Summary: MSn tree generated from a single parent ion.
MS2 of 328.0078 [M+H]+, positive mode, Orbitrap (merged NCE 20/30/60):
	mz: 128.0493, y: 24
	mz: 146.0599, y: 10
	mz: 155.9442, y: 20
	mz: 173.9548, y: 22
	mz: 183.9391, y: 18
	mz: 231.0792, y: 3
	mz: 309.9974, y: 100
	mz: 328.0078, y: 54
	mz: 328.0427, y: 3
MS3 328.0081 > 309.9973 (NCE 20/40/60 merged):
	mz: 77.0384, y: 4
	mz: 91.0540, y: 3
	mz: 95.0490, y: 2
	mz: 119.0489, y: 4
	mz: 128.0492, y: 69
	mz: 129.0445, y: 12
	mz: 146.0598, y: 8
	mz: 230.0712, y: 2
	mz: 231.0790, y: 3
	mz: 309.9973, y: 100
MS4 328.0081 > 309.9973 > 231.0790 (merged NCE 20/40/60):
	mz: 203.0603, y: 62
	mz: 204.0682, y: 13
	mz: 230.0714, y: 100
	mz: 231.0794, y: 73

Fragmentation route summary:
C15H11BrN3O+ -(H2O)-> C15H9BrN3+ -(Br)-> C15H9N3+
Formula: C15H10BrN3O
Smiles: O=C(Nc1cccc2cccnc12)c1cncc(Br)c1
Name: 5-bromo-N-(8-quinolinyl)nicotinamide
